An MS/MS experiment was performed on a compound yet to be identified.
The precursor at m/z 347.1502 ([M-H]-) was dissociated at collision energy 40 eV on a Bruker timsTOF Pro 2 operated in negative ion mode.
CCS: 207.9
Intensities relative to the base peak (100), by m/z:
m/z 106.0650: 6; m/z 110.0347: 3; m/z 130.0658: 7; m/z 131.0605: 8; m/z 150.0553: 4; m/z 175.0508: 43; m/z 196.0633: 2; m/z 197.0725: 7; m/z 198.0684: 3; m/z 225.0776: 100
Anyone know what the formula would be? C20H20N4O2
Top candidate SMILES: Cc1cccc(NC(=O)c2cc[nH]n2)c1C(=O)NCCc1ccccc1
